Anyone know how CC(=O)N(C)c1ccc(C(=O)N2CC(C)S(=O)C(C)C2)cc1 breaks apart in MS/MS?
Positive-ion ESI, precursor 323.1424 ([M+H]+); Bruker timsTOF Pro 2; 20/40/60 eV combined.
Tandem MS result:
peak_list <- data.frame(Mz = c(323.142, 176.071, 134.060, 121.029, 106.065, 79.054, 77.039),
  rel_int = c(17, 100, 34, 6, 11, 8, 6))
CCS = 178.6
